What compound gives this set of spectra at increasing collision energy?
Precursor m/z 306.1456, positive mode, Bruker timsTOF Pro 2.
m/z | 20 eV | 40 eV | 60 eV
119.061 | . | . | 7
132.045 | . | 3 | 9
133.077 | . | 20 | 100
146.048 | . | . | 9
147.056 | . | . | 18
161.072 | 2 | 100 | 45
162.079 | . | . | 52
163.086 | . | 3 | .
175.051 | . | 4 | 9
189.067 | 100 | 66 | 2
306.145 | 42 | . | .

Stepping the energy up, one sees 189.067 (C10H9N2O2+) lose its lead to 133.077 (C8H9N2+).
{"adduct": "[M+H]+", "formula": "C15H19N3O4", "smiles": "COC(=O)CCCNC(=O)c1ccc2oc(N(C)C)nc2c1"}
